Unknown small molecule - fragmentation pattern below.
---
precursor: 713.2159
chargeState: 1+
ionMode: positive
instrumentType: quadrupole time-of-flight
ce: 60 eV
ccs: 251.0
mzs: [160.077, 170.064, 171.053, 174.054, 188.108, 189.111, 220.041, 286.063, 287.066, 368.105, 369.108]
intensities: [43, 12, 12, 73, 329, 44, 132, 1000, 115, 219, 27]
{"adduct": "[2M+Na]+", "formula": "C17H19N3O3S", "groups": "amide, methoxy, thioether, benzene ring", "smiles": "COc1ccc(-c2noc(C3CSCN3C(=O)C3CCC3)n2)cc1"}
